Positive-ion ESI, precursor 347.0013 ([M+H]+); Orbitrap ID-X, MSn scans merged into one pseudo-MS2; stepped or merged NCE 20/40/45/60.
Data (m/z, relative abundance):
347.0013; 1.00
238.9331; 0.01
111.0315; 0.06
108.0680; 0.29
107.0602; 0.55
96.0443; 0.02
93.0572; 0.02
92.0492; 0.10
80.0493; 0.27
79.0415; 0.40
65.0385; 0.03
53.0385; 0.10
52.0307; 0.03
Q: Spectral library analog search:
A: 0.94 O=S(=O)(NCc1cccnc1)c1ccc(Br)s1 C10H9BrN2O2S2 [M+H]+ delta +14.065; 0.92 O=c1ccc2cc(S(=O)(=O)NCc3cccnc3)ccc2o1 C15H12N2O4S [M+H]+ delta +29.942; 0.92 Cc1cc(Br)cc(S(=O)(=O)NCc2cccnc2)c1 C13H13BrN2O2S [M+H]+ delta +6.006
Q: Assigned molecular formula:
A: C13H12Cl2N2O3S
Q: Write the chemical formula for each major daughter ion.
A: 108.0680 C6H8N2+, 107.0602 C6H7N2+, 92.0492 C6H6N+, 80.0493 C5H6N+, 79.0415 C5H5N+
Q: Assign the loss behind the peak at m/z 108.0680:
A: C7H5Cl2O3S
Q: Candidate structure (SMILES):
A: COc1c(S(=O)(=O)NCc2cccnc2)ccc(Cl)c1Cl
Q: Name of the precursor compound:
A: 3,4-dichloro-2-methoxy-N-(pyridin-3-ylmethyl)benzenesulfonamide
